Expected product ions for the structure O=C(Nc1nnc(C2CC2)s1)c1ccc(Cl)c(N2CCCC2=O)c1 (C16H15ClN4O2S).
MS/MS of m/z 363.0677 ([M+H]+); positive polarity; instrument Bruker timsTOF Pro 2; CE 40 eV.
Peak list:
222.032;100 <C11H9ClNO2+>,158.061;55 <C10H8NO+>,186.056;29 <C11H8NO2+>,194.001;3,194.037;2 <C10H9ClNO+>
Collision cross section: 187.8
